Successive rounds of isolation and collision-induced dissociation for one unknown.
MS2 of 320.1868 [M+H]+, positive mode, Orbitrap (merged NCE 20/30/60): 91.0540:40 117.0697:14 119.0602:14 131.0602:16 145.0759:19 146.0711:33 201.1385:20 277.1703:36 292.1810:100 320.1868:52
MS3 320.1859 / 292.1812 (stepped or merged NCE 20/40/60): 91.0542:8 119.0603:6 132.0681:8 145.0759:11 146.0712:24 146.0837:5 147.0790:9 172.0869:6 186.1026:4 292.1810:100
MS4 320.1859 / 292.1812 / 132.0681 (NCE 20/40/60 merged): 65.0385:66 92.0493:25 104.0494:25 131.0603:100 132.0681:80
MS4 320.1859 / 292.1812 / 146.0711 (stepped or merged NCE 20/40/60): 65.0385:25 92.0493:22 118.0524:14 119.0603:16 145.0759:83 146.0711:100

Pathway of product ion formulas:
C19H22N5+, minus N2 gives C19H22N3+
Formula	C19H21N5
Smiles	c1ccc(CC2CCN(c3nnnn3-c3ccccc3)CC2)cc1
